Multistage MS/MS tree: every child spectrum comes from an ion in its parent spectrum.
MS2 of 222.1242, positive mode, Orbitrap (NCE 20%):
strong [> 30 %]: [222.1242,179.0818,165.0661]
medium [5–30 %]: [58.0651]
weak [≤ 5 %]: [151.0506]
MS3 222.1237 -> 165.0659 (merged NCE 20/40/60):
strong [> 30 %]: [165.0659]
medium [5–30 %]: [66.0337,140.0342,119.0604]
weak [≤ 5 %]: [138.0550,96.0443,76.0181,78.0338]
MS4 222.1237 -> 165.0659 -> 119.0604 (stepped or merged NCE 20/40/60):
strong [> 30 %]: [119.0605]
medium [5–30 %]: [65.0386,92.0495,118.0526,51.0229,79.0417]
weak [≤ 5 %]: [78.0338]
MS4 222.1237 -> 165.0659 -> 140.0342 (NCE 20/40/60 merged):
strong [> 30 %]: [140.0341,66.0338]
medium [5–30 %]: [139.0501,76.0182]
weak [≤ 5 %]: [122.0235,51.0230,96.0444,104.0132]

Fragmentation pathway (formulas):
C11H16N3O2+ -(C3H7N)-> C8H9N2O2+ -(CH2O2)-> C7H7N2+
- Which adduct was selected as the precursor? [M+H]+
- Formula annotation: C11H15N3O2
- SMILES: O=C(O)c1ccnc(N2CCCNCC2)c1
